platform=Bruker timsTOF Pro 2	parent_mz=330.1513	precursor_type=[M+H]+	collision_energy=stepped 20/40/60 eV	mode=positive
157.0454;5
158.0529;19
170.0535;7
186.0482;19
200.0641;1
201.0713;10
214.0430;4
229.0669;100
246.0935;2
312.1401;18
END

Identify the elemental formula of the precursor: C19H21FNO3+. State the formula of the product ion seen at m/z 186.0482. C12H7FO+. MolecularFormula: C19H20FNO3. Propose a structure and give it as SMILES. COc1ccc(-c2ccc(C(=O)NCC3(CO)CC3)c(F)c2)cc1.
